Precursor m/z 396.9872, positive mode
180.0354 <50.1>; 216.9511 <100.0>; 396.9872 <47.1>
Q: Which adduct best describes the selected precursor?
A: [M+H]+
Q: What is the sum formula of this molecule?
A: C15H13IN2OS
Q: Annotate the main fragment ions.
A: 216.9511 C7H6I+; 180.0354 C8H8N2OS+
Q: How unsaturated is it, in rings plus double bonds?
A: 10
Q: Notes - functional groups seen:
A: methoxy, thioether, benzene ring, imidazole
Q: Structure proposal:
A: COc1ccc2nc(SCc3cccc(I)c3)[nH]c2c1
Q: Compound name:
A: 2-{[(3-IODOPHENYL)METHYL]SULFANYL}-5-METHOXY-1H-1,3-BENZODIAZOLE
Q: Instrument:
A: Orbitrap ID-X
Q: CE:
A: NCE 20
